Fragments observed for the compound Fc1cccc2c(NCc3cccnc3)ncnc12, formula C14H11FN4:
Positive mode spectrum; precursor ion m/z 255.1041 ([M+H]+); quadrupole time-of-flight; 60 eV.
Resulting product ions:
| ProductMz | Relative | Annotation |
| :-: | :-: | :-: |
| 65.0389 | 46 |  |
| 92.0502 | 100 | C6H6N+ |
| 119.0608 | 5 |  |
